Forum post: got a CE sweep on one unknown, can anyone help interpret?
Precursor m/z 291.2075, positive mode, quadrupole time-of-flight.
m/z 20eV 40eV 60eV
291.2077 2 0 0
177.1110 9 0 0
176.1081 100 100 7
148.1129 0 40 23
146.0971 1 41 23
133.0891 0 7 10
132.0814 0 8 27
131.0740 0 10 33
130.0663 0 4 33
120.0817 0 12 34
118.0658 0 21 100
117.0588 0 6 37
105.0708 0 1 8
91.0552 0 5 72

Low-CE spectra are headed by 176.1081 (C11H14NO+); high-CE spectra are headed by 118.0658 (C8H8N+).
{"adduct": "[M+H]+", "formula": "C17H26N2O2", "name": "4-({[2-(morpholin-4-yl)phenyl]methyl}amino)cyclohexan-1-ol", "smiles": "OC1CCC(NCc2ccccc2N2CCOCC2)CC1"}
